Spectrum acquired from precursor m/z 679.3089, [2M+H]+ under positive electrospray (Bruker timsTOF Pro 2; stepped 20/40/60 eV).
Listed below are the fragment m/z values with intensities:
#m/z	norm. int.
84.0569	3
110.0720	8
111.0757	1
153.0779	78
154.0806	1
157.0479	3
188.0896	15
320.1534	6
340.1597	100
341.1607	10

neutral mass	339.1507
precursor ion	C30H39F4N10O4+
formula	C15H19F2N5O2
rdbe	8
groups	urea; benzene ring
smiles	CC(NC(=O)N(C)Cc1cccc(OC(F)F)c1)c1nncn1C
